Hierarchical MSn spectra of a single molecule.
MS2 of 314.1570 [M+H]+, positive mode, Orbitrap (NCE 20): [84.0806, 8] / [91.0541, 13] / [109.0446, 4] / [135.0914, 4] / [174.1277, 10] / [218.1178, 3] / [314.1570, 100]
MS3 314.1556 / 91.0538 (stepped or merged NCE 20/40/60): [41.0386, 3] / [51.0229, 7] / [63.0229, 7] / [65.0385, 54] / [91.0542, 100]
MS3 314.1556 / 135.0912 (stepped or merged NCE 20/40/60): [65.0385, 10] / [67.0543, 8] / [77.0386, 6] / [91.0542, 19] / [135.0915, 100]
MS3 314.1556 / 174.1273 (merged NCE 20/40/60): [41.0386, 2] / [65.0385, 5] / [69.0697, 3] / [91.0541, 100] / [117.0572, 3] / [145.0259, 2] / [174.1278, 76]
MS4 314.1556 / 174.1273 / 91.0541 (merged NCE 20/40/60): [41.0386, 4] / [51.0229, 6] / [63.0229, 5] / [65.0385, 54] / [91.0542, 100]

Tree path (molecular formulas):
C19H24NOS+, minus C12H17NOS gives C7H7+
C19H24NOS+, minus C7H8OS gives C12H16N+, minus C5H9N gives C7H7+
Formula: C19H23NOS
Smiles: CSc1ccc(OC2CCN(Cc3ccccc3)CC2)cc1
Name: 1-benzyl-4-piperidinyl 4-(methylsulfanyl)phenyl ether
